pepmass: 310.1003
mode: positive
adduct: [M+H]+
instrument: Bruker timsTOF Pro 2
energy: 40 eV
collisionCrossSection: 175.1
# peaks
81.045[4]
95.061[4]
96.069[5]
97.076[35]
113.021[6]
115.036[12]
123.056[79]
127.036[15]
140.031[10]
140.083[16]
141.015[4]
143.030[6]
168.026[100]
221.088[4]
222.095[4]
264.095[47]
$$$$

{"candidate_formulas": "C16H17ClFNO2 (-0.5 ppm), C8H19Cl2F2N5O (-1.5 ppm), C14H13F2N3O3 (+1.7 ppm), C22H12FN (-7.6 ppm), C9H19F4N3S2 (-8.5 ppm); 49 CHNOPSFCl formulas within 10 ppm", "formula": "C14H13F2N3O3", "fragments": "264.095 C13H12F2N3O+; 168.026 C8H4F2NO+; 127.036 C7H5F2+; 115.036 C6H5F2+; 97.076 C5H9N2+", "smiles": "Cc1cc(C(=O)NC(C(=O)O)c2ccc(F)c(F)c2)n(C)n1", "name": "2-(3,4-difluorophenyl)-2-[(1,3-dimethyl-1H-pyrazol-5-yl)formamido]acetic acid"}
